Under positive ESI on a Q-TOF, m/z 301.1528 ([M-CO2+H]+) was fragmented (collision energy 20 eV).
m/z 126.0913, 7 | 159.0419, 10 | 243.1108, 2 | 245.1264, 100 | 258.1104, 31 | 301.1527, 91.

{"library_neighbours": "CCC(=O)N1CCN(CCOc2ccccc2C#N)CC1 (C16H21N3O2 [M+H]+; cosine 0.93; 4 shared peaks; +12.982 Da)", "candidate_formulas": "C16H19F3N2O3 (+1.7 ppm), C14H30ClO3PS (+3.4 ppm), C11H26ClN4O4P (-7.7 ppm); 69 CHNOPSFCl formulas within 10 ppm", "formula": "C16H19F3N2O3", "precursor_ion": "C15H20F3N2O+", "fragments": "245.1264 C12H16F3N2+, 159.0419 C8H6F3+, 126.0913 C7H12NO+", "name": "2-methyl-3-oxo-3-(4-{[4-(trifluoromethyl)phenyl]methyl}piperazin-1-yl)propanoic acid", "smiles": "OC(=O)C(C)C(=O)N1CCN(Cc2ccc(C(F)(F)F)cc2)CC1"}
